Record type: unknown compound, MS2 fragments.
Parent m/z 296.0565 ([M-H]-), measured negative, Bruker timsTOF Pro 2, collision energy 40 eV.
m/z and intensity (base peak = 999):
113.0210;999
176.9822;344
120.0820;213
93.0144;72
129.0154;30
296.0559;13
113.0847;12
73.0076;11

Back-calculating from [M-H]-, 296.0565 + 1.0073 yields a neutral mass of 297.0638 Da.
48 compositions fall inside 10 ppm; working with C14H13F2NO2S (+0.9 ppm; RDBE 8).
MS2 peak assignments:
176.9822 C6H3F2O2S-, loss of C8H9N
120.0820 C8H10N-, loss of C6H2F2O2S
113.0210 C6H3F2-, loss of C8H9NO2S
93.0144 C6H2F-, loss of C8H10FNO2S
Result: N-(2,6-dimethylphenyl)-3,4-difluorobenzene-1-sulfonamide | C14H13F2NO2S | Cc1cccc(C)c1NS(=O)(=O)c1ccc(F)c(F)c1
